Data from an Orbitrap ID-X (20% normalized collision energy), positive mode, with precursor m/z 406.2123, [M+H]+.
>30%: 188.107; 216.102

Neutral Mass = 405.2052
Formula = C24H27N3O3
Rdbe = 13
Class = Organic acids and derivatives > Carboxylic acids and derivatives
Smiles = COc1ccc2[nH]cc(CCNC(=O)C(C(C)C)N3Cc4ccccc4C3=O)c2c1
Name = EiM08-27874
